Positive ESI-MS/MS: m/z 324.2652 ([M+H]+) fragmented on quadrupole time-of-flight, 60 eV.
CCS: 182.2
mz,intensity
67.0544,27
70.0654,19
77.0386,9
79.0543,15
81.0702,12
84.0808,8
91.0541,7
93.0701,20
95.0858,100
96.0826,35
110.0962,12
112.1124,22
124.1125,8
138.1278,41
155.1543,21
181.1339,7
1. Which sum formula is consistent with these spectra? C18H33N3O2
2. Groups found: tertiary amine; urea; piperidine; pyrrolidine
3. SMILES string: CCOC1CC(CCNC(=O)N2CCCC23CCN(C)CC3)C1
